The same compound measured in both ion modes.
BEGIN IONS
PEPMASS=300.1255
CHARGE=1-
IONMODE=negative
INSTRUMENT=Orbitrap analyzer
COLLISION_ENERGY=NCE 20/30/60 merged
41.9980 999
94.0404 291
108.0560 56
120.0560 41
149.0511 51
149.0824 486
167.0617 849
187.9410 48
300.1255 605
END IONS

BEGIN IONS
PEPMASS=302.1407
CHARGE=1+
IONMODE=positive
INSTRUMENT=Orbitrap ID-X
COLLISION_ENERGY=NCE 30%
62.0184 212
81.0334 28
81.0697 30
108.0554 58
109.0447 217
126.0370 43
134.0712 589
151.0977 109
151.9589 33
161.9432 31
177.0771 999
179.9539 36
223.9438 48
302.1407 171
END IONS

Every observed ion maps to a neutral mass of 301.1328 from 300.1255 as [M-H]-, 301.1334 from 302.1407 as [M+H]+.
Deduce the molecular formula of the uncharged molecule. C15H16FN5O. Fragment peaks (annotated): from the [M-H]- precursor, 149.0824 C7H9N4-; 149.0511 C8H6FN2-; 108.0560 C5H6N3-; 94.0404 C4H4N3-; 41.9980 CNO-. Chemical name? 1-[(4-fluorophenyl)methyl]-3-[1-(pyrazin-2-yl)azetidin-3-yl]urea. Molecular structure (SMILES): O=C(NCc1ccc(F)cc1)NC1CN(c2cnccn2)C1.
